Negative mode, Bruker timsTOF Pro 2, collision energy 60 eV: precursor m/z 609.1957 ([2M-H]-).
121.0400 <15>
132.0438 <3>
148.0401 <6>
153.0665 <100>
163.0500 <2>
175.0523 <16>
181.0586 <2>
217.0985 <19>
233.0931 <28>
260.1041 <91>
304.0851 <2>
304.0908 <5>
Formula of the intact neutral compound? C14H15N3O5
For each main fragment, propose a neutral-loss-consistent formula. 260.1041 C13H14N3O3-, 217.0985 C12H13N2O2-, 175.0523 C9H7N2O2-, 153.0665 C7H9N2O2-, 121.0400 C6H5N2O-
Structure, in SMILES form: CC(C)N1C(=O)CC(NC(=O)c2ccc(C(=O)O)nc2)C1=O
